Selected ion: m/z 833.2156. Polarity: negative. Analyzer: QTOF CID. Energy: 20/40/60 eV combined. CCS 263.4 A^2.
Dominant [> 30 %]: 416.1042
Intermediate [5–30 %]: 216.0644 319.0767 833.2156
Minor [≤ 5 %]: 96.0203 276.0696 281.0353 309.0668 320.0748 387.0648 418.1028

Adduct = [2M-H]-
Formula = C18H19N5O5S
Smiles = CCOc1ccc(NS(=O)(=O)c2ccc(C(=O)NCc3n[nH]c(=O)[nH]3)cc2)cc1
